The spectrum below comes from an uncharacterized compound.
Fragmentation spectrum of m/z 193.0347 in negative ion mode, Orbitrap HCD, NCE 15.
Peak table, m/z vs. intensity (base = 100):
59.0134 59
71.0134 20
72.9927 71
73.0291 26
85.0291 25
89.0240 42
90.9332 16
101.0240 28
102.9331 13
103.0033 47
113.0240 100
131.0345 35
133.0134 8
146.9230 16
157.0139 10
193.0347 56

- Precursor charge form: [M-H]-
- Predicted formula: C6H10O7
- Compound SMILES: C(=O)(O)C1OC(O)C(O)C(O)C1O
- Compound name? D-GlcA
- Natural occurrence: Solanum lycopersicum, Eremurus turkestanicus, Eremurus roseolus, Eremurus luteus and 1 more
